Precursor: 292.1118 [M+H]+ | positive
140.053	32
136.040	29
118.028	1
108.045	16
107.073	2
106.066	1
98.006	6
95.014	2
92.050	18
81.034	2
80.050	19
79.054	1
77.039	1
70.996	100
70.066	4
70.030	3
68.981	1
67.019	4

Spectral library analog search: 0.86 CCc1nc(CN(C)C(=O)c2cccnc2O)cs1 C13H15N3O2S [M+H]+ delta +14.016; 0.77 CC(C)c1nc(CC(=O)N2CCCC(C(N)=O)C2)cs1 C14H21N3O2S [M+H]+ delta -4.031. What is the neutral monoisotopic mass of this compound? 291.1041. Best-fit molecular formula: C14H17N3O2S. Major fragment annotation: 140.053 C7H10NS+; 136.040 C7H6NO2+; 80.050 C5H6N+. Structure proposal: CC(C)c1nc(CNC(=O)c2c[nH]c(C)cc2=O)cs1. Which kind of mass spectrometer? Bruker timsTOF Pro 2. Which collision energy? 60 eV. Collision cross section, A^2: 168.3.
